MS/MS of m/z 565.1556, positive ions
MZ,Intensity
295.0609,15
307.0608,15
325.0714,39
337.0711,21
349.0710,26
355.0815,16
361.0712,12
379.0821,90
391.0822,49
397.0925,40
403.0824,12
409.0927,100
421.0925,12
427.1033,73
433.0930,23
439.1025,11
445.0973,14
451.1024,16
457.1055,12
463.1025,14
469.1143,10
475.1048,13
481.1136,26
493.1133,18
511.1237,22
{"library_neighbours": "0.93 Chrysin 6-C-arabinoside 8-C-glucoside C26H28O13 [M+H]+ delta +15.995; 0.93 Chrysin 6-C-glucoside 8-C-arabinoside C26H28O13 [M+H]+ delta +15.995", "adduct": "[M+H]+", "candidate_formulas": "C26H28O14 (+0.7 ppm), C24H24N10O3S2 (+1.6 ppm), C18H24Cl2F6N10 (+2.9 ppm); 380 CHNOPSFCl formulas within 5 ppm", "formula": "C26H28O14", "fragments": "481.1136 C25H21O10+, 427.1033 C22H19O9+, 409.0927 C22H17O8+, 397.0925 C21H17O8+, 391.0822 C22H15O7+, 379.0821 C21H15O7+, 349.0710 C20H13O6+, 325.0714 C18H13O6+", "class": "Phenylpropanoids and polyketides > Flavonoids > Flavonoid glycosides", "name": "Corymboside", "smiles": "O=c1cc(-c2ccc(O)cc2)oc2c(C3OC(CO)C(O)C(O)C3O)c(O)c(C3OCC(O)C(O)C3O)c(O)c12", "reported_from": "Passiflora incarnata, Vicia faba, Vitex polygama, among others", "instrument": "Orbitrap ID-X", "collision_energy": "NCE 30"}
